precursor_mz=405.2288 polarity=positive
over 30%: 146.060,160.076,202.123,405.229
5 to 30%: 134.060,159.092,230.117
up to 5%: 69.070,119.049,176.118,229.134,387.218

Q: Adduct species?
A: [M+H]+
Q: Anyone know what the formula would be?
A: C24H28N4O2
Q: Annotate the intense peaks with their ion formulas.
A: 202.123 C13H16NO+, 160.076 C10H10NO+, 159.092 C10H11N2+, 146.060 C9H8NO+, 134.060 C8H8NO+
Q: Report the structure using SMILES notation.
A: CC(C)CC(C(=O)NCCCc1nc2ccccc2[nH]1)N1Cc2ccccc2C1=O
Q: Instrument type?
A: Orbitrap ID-X
Q: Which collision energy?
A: NCE 20/30/45/60 merged
